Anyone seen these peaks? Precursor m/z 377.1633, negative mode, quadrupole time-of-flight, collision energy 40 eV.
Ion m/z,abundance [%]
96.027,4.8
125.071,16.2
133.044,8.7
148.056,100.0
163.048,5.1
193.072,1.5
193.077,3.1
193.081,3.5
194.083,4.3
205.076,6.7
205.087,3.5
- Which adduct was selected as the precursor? [M+HCOO]-
- What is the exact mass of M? 332.1649
- Formulas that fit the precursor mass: C17H21FN4O2 (+0.7 ppm), C10H21FN10S (-1.3 ppm), C16H28O5S (-2.0 ppm), C14H25ClF4N2 (+2.6 ppm), C19H24O5 (+8.2 ppm); 40 CHNOPSFCl formulas within 10 ppm
- Which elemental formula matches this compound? C17H21FN4O2
- Fragment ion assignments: 148.056 C9H7FN-, 133.044 C9H6F-, 125.071 C6H9N2O-
- Groups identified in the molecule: urea, benzene ring, aryl fluoride
- Resolved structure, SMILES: CC(C)c1noc(CCNC(=O)NC2CCc3cc(F)ccc32)n1
- Which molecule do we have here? 1-[(1R)-5-fluoro-2,3-dihydro-1H-inden-1-yl]-3-{2-[3-(propan-2-yl)-1,2,4-oxadiazol-5-yl]ethyl}urea
